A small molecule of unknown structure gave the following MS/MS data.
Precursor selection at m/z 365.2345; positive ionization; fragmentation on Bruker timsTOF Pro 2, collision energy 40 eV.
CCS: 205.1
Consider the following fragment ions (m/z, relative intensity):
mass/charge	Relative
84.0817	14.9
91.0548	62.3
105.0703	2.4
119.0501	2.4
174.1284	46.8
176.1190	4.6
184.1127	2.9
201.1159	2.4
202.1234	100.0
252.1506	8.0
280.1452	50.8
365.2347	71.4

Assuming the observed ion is [M+H]+, M is 365.2345 - 1.0073 = 364.2272 Da.
Considering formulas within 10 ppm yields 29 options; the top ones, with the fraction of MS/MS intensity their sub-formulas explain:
C19H29FN4O2 -0.6 ppm, 74%
C20H33N2O2P -2.0 ppm, 74%
C22H28N4O +2.5 ppm, 94%
Of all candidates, C22H28N4O explains the product ions best (+2.5 ppm, RDBE 11).
Assign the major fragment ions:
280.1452 C17H18N3O+, loss of piperidine (C5H11N)
252.1506 C16H18N3+, loss of C6H11NO
202.1234 C13H16NO+, loss of C9H13N3
176.1190 C10H14N3+, loss of C12H15NO
174.1284 C12H16N+, loss of C10H13N3O
91.0548 C7H7+, loss of C15H22N4O; benzyl/tropylium
84.0817 C5H10N+, loss of C17H19N3O; tetrahydropyridinium (piperidine type)
Candidate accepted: c1cc(CNc2ncnc3c2CCCCC3)ccc1C(=O)N1CCCCC1, C22H28N4O.
